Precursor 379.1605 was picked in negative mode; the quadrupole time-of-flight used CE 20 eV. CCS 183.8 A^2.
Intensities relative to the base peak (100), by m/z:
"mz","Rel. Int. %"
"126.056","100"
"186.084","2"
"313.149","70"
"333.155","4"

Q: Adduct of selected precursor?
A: [M+HCOO]-
Q: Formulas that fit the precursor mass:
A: C14H21F3N4O2 (+1.9 ppm), C12H26F3N2O3P (-3.0 ppm), C14H24F2N4OS (-4.8 ppm), C17H18N8 (-9.4 ppm); 38 CHNOPSFCl formulas within 10 ppm
Q: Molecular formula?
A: C14H21F3N4O2
Q: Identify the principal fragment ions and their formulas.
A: 333.155 C14H20F3N4O2-, 126.056 C6H8NO2-
Q: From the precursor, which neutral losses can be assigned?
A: CH2O2 (formic acid from the adduct) to 333.155
Q: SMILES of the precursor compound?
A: Cc1nn(C)c(C)c1C(NC(=O)NCC1(CO)CC1)C(F)(F)F
Q: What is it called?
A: 3-{[1-(hydroxymethyl)cyclopropyl]methyl}-1-[2,2,2-trifluoro-1-(1,3,5-trimethyl-1H-pyrazol-4-yl)ethyl]urea
